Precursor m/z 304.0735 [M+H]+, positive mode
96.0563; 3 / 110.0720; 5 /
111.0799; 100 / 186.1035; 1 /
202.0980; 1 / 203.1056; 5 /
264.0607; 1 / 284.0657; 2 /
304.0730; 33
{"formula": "C12H12F3N3OS", "groups": "thioether, benzene ring, trifluoromethyl", "smiles": "Cc1nnc(COc2ccccc2SC(F)(F)F)n1C", "instrument": "Bruker timsTOF Pro 2", "collision_energy": "20/40/60 eV combined", "ccs": "158.7"}
